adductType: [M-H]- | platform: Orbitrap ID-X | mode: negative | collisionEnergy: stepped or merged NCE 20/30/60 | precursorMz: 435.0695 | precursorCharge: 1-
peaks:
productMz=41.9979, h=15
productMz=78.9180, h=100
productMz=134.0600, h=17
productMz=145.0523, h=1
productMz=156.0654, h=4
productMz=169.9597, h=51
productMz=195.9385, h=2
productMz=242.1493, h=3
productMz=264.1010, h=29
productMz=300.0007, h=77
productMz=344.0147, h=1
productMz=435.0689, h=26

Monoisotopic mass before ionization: 436.0786
Give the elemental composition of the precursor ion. C23H20BrN2O2-
Fragment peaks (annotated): 300.0007 C15H11BrNO-; 169.9597 C6H5BrN-; 78.9180 Br-
Fragment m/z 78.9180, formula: Br-
What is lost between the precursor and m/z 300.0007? C8H9NO
Diagnostic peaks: 78.9180 = bromide, 41.9979 = cyanate
Formula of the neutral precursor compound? C23H21BrN2O2
Degree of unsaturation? 14
What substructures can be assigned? amide; benzene ring; aryl bromide
Give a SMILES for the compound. Cc1ccc(C(=O)NC(Cc2ccccc2)C(=O)Nc2ccc(Br)cc2)cc1
